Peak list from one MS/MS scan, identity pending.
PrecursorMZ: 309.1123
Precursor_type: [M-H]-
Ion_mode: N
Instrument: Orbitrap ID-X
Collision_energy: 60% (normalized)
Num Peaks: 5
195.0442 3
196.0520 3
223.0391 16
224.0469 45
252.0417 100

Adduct [M-H]- -> M = 309.1123 + 1.0073 = 310.1196 Da
Q: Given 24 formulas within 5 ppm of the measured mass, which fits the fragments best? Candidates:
C9H16F2N6O4 -1.7 ppm, 71%
C17H20F2OS -2.3 ppm, 96%
C11H19F5O4 -2.5 ppm, 98%
C19H18O4 -3.0 ppm, 100%
The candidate C19H18O4 wins on explained fragment intensity; error -3.0 ppm, RDBE 11.
Observed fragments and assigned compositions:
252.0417 C15H8O4-, loss of C4H9
224.0469 C14H8O3-, loss of C5H9O
223.0391 C14H7O3-, loss of C5H10O
Verdict: CCCCOc1ccc(-c2cc3ccc(O)cc3oc2=O)cc1 (formula C19H18O4).
